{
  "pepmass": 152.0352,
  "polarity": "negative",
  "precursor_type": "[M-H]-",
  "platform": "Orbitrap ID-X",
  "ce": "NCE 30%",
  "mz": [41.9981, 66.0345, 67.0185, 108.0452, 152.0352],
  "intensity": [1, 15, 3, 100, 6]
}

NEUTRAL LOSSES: CO2 (carbon dioxide) to 108.0452
FORMULA: C7H7NO3
SMILES: Cc1ccc(C(=O)O)c(=O)[nH]1
NAME: 2-Hydroxy-6-methylnicotinic acid
